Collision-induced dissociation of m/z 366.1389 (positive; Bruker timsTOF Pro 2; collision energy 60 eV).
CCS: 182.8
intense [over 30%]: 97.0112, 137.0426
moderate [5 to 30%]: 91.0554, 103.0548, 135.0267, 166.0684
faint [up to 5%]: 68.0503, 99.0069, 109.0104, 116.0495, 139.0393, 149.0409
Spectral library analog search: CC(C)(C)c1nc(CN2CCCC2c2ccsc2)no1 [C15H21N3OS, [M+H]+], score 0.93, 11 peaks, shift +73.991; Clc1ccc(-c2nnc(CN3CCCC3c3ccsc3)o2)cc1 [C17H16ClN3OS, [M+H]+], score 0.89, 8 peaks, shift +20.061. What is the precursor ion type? [M+H]+. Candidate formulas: C16H20FN5O2S (-1.5 ppm), C19H19N5OS (+1.6 ppm), C8H22ClF2N9OS (-2.3 ppm), C11H23F3N3O5P (-3.1 ppm); 89 CHNOPSFCl formulas within 10 ppm. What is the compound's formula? C19H19N5OS. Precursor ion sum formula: C19H20N5OS+. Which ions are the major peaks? 166.0684 C9H12NS+, 137.0426 C8H9S+, 135.0267 C8H7S+, 97.0112 C5H5S+. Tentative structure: Cn1c(=O)c2ccccc2n2c(CN3CCCC3c3ccsc3)nnc12.
